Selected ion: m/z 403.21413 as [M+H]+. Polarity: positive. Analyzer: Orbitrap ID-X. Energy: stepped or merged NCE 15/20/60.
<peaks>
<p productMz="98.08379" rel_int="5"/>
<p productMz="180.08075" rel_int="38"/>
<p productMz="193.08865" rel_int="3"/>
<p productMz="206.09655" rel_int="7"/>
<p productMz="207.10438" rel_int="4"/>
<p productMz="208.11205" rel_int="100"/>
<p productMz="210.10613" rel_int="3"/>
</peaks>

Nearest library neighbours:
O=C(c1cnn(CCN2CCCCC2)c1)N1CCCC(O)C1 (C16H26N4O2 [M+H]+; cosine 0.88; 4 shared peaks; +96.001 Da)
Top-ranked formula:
C24H26N4O2
Identify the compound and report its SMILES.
CCN(C(=O)c1cc2n(n1)CCCO2)C(c1cccnc1)c1ccc2c(c1)CCC2
